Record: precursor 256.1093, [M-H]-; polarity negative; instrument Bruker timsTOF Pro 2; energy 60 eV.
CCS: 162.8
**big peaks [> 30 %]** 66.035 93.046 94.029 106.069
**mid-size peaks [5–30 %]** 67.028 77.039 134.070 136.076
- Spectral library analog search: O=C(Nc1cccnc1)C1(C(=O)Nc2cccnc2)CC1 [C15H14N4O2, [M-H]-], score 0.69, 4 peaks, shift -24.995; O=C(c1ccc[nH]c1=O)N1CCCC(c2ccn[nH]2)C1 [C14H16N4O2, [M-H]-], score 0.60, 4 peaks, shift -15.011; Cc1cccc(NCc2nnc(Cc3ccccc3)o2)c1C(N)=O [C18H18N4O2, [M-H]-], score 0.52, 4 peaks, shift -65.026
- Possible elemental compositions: C14H15N3O2 (+0.6 ppm), C9H15F4N3O (+5.6 ppm), C12H20NO3P (-5.8 ppm), C7H12FN9O (+6.6 ppm), C6H20ClN7S (-9.2 ppm); 17 CHNOPSFCl formulas within 10 ppm
- Neutral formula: C14H15N3O2
- Total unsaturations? 9
- What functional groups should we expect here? urea, pyridine, pyrrolidine, furan
- Compound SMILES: C1CCC(c2ccco2)N1C(=O)Nc1ccncc1
